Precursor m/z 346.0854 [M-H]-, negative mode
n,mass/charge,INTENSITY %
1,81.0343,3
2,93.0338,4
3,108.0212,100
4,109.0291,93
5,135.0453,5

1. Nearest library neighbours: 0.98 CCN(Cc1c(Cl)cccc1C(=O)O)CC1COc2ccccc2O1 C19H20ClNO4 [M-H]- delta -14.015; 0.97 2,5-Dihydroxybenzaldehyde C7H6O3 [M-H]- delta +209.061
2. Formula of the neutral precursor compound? C18H18ClNO4
3. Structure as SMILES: CN(Cc1c(Cl)cccc1C(=O)O)CC1COc2ccccc2O1
4. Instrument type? Bruker timsTOF Pro 2
5. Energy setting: 60 eV
6. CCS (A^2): 259.4
